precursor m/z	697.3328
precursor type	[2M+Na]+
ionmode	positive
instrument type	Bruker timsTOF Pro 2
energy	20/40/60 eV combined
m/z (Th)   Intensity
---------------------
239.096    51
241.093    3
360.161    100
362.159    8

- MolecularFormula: C18H27NO3S
- Determine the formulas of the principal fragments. 360.161 C18H27NNaO3S+
